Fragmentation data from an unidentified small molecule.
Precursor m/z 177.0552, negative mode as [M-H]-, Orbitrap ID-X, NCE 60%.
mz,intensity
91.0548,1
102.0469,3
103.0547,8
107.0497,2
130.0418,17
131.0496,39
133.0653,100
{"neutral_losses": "CO2 (carbon dioxide) to 133.0653, CH2O2 (formic acid (or H2O + CO)) to 131.0496", "formula": "C10H10O3", "smiles": "c1ccc(O)c2c1CCC2C(=O)O"}
